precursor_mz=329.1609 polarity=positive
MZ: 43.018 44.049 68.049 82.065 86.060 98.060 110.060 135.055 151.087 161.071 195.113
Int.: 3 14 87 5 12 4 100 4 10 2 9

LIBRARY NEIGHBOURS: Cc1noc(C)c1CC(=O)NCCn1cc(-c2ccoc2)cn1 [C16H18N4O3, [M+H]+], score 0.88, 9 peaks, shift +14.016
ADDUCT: [M+H]+
FORMULA: C17H20N4O3
SMILES: Cc1noc(C)c1CCC(=O)NCCn1cc(-c2ccco2)cn1
INSTRUMENT: Orbitrap ID-X
COLLISION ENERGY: NCE 60
